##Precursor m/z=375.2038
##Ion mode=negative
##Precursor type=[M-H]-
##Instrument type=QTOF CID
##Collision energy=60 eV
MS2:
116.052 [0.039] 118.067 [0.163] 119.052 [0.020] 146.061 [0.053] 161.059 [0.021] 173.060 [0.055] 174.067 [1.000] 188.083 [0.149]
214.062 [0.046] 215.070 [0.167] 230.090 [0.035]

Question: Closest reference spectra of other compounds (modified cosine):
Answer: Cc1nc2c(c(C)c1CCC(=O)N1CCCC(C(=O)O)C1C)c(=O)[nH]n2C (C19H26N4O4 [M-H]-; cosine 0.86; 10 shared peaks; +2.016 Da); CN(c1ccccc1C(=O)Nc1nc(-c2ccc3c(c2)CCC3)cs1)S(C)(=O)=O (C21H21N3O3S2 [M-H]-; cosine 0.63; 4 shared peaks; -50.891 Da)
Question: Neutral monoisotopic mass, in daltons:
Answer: 376.2111
Question: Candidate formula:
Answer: C19H28N4O4
Question: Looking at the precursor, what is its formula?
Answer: C19H27N4O4-
Question: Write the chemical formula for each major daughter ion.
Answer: 188.083 C10H10N3O-; 174.067 C9H8N3O-; 118.067 C8H8N-
Question: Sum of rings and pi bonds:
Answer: 8
Question: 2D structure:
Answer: C1C(OCCO)CCCN1C(=O)CCc1c(C)nc2c(c1C)c(=O)[nH]n2C
